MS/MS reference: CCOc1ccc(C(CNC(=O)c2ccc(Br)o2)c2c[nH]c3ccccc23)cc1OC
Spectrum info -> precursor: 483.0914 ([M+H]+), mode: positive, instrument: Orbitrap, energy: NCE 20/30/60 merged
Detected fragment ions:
179.070 100
213.950 51
172.923 41
287.116 29
215.107 26
286.109 19
366.034 16
220.098 8
151.039 8
